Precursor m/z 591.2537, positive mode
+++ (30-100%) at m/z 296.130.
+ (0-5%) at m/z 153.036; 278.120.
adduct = [2M+H]+
formula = C15H18FNO4
rdbe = 7
instrument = Bruker timsTOF Pro 2
collision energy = 20 eV
ccs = 231.9
